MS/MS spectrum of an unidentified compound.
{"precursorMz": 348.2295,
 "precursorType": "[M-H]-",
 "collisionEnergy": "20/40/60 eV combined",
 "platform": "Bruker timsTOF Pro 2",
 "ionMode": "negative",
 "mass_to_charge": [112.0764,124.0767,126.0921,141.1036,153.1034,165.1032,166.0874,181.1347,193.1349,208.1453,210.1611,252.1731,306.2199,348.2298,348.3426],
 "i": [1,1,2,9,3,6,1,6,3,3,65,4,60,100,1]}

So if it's [M-H]-, the molecule itself is 348.2295 + 1.0073 = 349.2368 Da.
Within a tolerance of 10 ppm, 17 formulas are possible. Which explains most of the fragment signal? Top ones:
C19H31N3O3 +0.7 ppm, 99%
C12H31N9OS -1.3 ppm, 98%
C16H32FN3O4 -2.6 ppm, 92%
C13H32N7O2P +3.6 ppm, 99%
C12H28FN9O2 +5.1 ppm, 97%
Candidate C19H31N3O3 preferred (+0.7 ppm, RDBE 6); candidates such as C13H32N7O2P achieve the same coverage only with more heteroatom kinds.
Subformula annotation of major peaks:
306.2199 C17H28N3O2-, loss of ketene (C2H2O)
252.1731 C13H22N3O2-, loss of C6H8O
210.1611 C11H20N3O-, loss of C8H10O2
181.1347 C10H17N2O-, loss of C9H13NO2
165.1032 C9H13N2O-, loss of C10H17NO2
141.1036 C7H13N2O-, loss of C12H17NO2
Cleaved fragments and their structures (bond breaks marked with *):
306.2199 *NC(CC1CCC1)C(=O)NC1CCN(C(=O)CC2CCC2)C1
252.1731 *N1CCC(NC(=O)C(CC2CCC2)NC(C)=O)C1
210.1611 *NC(CC1CCC1)C(=O)NC1CCN(*)C1
181.1347 *NC1CCN(C(=O)CC2CCC2)C1
Identity: (2R)-3-cyclobutyl-N-[1-(2-cyclobutylacetyl)pyrrolidin-3-yl]-2-acetamidopropanamide, C19H31N3O3, structure CC(=O)NC(CC1CCC1)C(=O)NC1CCN(C(=O)CC2CCC2)C1.
